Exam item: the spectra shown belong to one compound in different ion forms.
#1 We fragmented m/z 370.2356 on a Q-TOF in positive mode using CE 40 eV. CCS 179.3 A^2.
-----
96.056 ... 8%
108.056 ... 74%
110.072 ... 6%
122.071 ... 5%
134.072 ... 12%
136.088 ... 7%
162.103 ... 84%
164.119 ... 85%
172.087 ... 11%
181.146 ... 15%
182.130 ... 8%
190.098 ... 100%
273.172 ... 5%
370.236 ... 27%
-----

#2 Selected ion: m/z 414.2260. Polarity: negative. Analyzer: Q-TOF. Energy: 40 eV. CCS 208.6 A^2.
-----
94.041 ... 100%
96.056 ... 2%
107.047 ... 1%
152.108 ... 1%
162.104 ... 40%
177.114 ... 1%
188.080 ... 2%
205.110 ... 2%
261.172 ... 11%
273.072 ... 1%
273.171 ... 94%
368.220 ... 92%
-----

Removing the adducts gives 369.2283 from 370.2356 as [M+H]+, 369.2278 from 414.2260 as [M+HCOO]-.
Formula	C19H27N7O
Fragments	from the [M+H]+ precursor, 190.098 C10H12N3O+, 181.146 C9H17N4+, 164.119 C9H14N3+, 162.103 C9H12N3+, 108.056 C5H6N3+
Smiles	C(=O)(NC1CCCN(c2ccnn2C)C1)C1CCN(c2cnccn2)CC1
